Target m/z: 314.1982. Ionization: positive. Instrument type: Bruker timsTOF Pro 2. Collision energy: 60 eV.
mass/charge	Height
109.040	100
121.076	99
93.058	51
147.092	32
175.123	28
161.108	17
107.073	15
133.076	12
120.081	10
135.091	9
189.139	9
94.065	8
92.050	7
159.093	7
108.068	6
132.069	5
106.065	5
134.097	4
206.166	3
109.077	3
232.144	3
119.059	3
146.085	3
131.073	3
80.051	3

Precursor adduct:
[M+H]+
Monoisotopic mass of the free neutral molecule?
313.1903
Formula:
C17H23N5O
Degree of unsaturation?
9
Structure, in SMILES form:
Cc1cc(N2CCC(CNC(=O)c3cnn(C)c3)CC2)ccn1
